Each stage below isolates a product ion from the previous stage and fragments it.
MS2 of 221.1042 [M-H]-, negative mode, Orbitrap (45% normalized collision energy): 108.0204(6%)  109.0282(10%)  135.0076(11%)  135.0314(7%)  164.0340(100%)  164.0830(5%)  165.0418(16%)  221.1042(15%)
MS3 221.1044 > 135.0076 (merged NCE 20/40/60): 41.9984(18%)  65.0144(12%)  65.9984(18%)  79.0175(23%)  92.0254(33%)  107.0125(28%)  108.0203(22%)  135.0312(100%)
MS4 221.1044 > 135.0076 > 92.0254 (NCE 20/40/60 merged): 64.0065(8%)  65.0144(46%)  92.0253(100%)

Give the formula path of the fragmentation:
C10H13N4O2- -(C5H12N)-> C5HN3O2-
1. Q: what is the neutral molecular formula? C10H14N4O2
2. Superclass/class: Imidazopyrimidines / Purines and purine derivatives
3. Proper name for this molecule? 3-Isobutyl-1-methylxanthine
4. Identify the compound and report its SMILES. n1(CC(C)C)c(=O)n(C)c(=O)c2[nH]cnc21
